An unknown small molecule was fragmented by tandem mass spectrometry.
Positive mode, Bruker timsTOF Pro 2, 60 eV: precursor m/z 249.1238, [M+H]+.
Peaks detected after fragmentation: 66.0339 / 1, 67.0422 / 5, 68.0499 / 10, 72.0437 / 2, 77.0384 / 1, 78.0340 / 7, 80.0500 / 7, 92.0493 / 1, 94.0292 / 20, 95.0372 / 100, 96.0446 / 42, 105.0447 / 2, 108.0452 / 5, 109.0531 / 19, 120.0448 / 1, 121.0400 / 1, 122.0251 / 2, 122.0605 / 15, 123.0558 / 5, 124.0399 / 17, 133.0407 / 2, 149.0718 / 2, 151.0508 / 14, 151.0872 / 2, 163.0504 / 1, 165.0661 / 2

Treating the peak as [M+H]+ leaves a neutral of 249.1238 - 1.0073 = 248.1165 Da.
How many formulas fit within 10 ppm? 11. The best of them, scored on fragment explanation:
C13H16N2O3 +1.7 ppm, 98%
C10H17FN2O4 -2.9 ppm, 65%
C8H17ClN6O +5.2 ppm, 77%
C7H17N6O2P +5.9 ppm, 92%
C13H16N2O3 (+1.7 ppm, RDBE 7) gives the best fit to the product ions.
Product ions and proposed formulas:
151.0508 C7H7N2O2+, loss of C6H10O
124.0399 C6H6NO2+, loss of C7H11NO
122.0605 C7H8NO+, loss of C6H9NO2
109.0531 C6H7NO+, loss of C7H10NO2
96.0446 C5H6NO+, loss of C8H11NO2
95.0372 C5H5NO+, loss of C8H12NO2
94.0292 C5H4NO+, loss of C8H13NO2
Fragment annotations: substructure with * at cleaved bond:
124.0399 *C(=O)c1cncc(O)c1
96.0446 *c1cncc(O)c1
95.0372 *c1cncc(O)c1
94.0292 *c1cncc(O)c1
Our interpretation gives 5-[3-(prop-2-en-1-yloxy)pyrrolidine-1-carbonyl]pyridin-3-ol (C13H16N2O3): c1ncc(C(=O)N2CCC(OCC=C)C2)cc1O
